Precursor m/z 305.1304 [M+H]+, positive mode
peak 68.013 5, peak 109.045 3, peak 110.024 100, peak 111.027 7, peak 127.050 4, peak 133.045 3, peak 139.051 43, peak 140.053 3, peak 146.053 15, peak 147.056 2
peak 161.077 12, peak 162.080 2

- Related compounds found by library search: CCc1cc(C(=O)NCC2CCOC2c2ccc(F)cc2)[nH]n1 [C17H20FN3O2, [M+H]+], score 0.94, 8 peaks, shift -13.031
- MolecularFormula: C16H17FN2O3
- Compound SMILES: Cc1ocnc1C(=O)NCC1CCOC1c1ccc(F)cc1
- Instrument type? Bruker timsTOF Pro 2
- Energy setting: 20/40/60 eV combined
- Collision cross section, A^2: 167.4
